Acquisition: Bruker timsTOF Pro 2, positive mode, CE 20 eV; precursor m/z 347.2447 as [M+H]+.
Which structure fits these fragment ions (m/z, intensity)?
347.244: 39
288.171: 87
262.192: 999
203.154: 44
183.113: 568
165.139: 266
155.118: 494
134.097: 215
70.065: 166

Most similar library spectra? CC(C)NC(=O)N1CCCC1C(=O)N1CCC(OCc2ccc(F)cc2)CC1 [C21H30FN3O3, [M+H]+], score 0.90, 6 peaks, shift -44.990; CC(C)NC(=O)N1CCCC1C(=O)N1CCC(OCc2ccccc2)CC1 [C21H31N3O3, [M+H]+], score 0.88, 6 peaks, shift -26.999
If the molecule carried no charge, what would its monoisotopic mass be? 346.2369
Possible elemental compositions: C19H30N4O2 (+1.6 ppm), C19H38OS2 (+2.9 ppm), C18H35ClN2O2 (-3.7 ppm); 17 CHNOPSFCl formulas within 10 ppm
Deduce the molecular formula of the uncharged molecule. C19H30N4O2
Product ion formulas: 288.171 C16H22N3O2+; 262.192 C15H24N3O+; 203.154 C13H19N2+; 183.113 C9H15N2O2+; 165.139 C10H17N2+; 155.118 C8H15N2O+; 134.097 C9H12N+; 70.065 C4H8N+
Neutral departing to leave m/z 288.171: C3H9N
Compound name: (2S)-N2-{[3-(dimethylamino)phenyl]methyl}-N2-methyl-N1-(propan-2-yl)pyrrolidine-1,2-dicarboxamide
Give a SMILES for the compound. CC(C)NC(=O)N1CCCC1C(=O)N(C)Cc1cccc(N(C)C)c1
